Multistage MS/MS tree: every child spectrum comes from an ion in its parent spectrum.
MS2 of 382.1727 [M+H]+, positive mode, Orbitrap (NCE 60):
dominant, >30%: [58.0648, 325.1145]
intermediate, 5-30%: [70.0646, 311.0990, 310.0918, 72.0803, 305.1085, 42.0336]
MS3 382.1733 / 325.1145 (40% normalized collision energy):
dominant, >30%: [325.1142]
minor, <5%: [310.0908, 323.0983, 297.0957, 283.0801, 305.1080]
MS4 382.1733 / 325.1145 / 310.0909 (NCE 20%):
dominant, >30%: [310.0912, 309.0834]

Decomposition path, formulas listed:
C22H22F2N3O+, minus C3H7N gives C19H15F2N2O+, minus CH3 gives C18H12F2N2O+
formula	C22H21F2N3O
smiles	CN1CCN(c2ccc(-c3ccncc3-c3cc(F)c(O)c(F)c3)cc2)CC1
